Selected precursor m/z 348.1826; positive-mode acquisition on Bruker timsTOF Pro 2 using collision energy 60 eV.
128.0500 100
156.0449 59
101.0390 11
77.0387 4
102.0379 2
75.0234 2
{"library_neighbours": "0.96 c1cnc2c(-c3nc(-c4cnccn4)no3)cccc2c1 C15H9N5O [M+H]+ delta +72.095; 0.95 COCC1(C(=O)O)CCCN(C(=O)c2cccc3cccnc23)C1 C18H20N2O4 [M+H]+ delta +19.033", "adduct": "[M+H]+", "formula": "C20H21N5O", "fragments": "156.0449 C10H6NO+, 128.0500 C9H6N+, 77.0387 C6H5+", "smiles": "Cc1ccc(NC2CCN(C(=O)c3cccc4cccnc34)CC2)nn1"}
